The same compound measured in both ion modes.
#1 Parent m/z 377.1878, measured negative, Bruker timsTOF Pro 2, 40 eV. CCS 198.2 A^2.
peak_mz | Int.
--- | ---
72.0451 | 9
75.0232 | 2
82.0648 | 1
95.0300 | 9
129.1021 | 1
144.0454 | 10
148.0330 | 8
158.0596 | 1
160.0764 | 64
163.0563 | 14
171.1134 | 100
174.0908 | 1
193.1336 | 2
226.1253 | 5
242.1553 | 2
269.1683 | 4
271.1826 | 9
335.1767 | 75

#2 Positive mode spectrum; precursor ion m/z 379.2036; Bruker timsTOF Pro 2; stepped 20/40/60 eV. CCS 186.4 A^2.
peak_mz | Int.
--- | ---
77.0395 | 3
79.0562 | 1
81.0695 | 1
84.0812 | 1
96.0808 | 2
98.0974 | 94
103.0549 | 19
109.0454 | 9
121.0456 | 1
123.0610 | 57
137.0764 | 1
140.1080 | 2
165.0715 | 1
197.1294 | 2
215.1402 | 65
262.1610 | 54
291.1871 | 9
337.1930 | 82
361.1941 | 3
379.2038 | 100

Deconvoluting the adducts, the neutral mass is 378.1951 from 377.1878 as [M-H]-; 378.1963 from 379.2036 as [M+H]+.
FORMULA	C20H27FN2O4
FRAGMENTS	from the [M+H]+ precursor, 337.1930 C18H26FN2O3+, 262.1610 C16H21FNO+, 215.1402 C10H19N2O3+, 123.0610 C8H8F+, 98.0974 C6H12N+
SMILES	O=C(CC(C)c1ccccc1F)N1CCCC(N(CC(=O)O)C(C)=O)CC1
